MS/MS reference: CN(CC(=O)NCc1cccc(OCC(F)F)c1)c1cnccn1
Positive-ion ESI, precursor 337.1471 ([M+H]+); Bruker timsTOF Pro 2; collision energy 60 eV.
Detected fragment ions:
high [30-100%]: 122.0719 / 81.0453 / 95.0608
mid [5-30%]: 108.0563 / 171.0624 / 150.0665 / 79.0293 / 123.0562 / 93.0450 / 107.0491 / 94.0530 / 80.0370
CCS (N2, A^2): 168.2
